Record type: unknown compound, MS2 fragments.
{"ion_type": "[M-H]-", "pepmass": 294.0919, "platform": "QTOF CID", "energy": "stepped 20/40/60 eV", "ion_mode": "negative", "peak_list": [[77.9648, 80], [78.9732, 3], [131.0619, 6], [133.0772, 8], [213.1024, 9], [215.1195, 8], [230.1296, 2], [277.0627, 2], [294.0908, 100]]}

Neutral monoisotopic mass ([M-H]-): 294.0919 + 1.0073 = 295.0992 Da
Q: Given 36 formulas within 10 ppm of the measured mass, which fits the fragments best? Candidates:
C13H17N3O3S +0.4 ppm, 100%
C10H18FN3O4S -3.5 ppm, 100%
C11H22NO4PS -5.2 ppm, 100%
C12H22ClNO3S -5.8 ppm, 99%
Equal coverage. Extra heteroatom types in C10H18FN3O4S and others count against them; C13H17N3O3S stands (+0.4 ppm, RDBE 7).
How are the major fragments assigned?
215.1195 C13H15N2O-, loss of HNO2S
213.1024 C13H13N2O-, loss of H3NO2S
133.0772 C8H9N2-, loss of C5H7NO3S
131.0619 C8H7N2-, loss of C5H9NO3S
77.9648 NO2S-, loss of C13H16N2O
This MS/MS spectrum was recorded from CC1CC1C(=O)Nc1ccc2c(c1)N(S(N)(=O)=O)CC2, which has the formula C13H17N3O3S.
